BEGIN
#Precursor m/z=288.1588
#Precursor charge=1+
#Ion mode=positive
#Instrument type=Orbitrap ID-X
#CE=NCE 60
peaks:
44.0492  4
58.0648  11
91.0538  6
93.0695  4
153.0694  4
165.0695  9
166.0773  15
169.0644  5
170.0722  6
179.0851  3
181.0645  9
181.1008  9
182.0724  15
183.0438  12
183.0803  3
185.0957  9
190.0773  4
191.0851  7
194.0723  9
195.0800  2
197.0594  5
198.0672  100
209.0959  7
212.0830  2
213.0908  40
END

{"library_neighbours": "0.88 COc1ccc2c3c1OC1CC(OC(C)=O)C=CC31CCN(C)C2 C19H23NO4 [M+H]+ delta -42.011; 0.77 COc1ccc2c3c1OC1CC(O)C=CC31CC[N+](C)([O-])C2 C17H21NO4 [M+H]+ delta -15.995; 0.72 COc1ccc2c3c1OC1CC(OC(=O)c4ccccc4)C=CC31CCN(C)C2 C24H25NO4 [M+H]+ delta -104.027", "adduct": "[M+H]+", "neutral_mass": "287.1521", "candidate_formulas": "C15H23F2NS (-1.4 ppm), C17H21NO3 (-2.2 ppm), C10H21N7OS (-4.5 ppm); 10 CHNOPSFCl formulas within 5 ppm", "formula": "C17H21NO3", "class": "Alkaloids and derivatives > Amaryllidaceae alkaloids > Galanthamine-type amaryllidaceae alkaloids", "np_class": "Alkaloids; Tyrosine alkaloids", "name": "Epigalantamine", "smiles": "COc1ccc2c3c1OC1CC(O)C=CC31CCN(C)C2", "main_family": "Amaryllidaceae"}
